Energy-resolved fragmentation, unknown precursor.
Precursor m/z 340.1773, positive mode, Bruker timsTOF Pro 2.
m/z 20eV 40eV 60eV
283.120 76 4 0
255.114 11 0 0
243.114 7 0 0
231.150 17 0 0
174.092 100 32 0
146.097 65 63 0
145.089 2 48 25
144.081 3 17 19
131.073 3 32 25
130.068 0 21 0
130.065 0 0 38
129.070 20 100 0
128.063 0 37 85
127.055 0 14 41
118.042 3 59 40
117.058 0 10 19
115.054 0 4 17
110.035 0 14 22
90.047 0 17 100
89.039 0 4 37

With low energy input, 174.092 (C11H12NO+) is the prominent product ion; with high energy input, 90.047 (C7H6+) is.
ADDUCT	[M+H]+
FRAGMENTS	283.120 C15H15N4O2+, 255.114 C15H15N2O2+, 231.150 C14H19N2O+, 174.092 C11H12NO+, 146.097 C10H12N+, 145.089 C10H11N+, 144.081 C10H10N+, 131.073 C9H9N+
FORMULA	C18H21N5O2
SMILES	Cc1n[nH]nc1C(=O)N(Cc1ccc(C(=O)NC2CC2)cc1)C1CC1
